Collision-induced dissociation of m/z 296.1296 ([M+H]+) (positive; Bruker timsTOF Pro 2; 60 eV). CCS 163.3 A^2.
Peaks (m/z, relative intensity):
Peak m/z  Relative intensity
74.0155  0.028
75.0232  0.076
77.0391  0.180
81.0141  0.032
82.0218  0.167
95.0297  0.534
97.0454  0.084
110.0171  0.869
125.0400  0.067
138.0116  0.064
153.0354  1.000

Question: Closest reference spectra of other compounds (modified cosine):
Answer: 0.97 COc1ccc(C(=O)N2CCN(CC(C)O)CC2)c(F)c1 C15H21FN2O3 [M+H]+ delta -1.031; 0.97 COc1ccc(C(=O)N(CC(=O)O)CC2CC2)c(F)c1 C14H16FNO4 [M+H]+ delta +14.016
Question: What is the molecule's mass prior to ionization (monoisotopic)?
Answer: 295.1220
Question: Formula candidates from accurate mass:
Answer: C15H18FNO4 (+1.1 ppm), C12H19F2NO5 (-2.7 ppm), C10H19ClFN5O2 (+4.0 ppm), C13H15F2N5O (-7.3 ppm); 27 CHNOPSFCl formulas within 10 ppm
Question: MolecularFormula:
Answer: C15H18FNO4
Question: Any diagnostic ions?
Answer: 77.0391 = phenyl
Question: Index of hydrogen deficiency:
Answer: 7
Question: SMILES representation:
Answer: COc1ccc(C(=O)N2CCCC(C)C2C(=O)O)c(F)c1
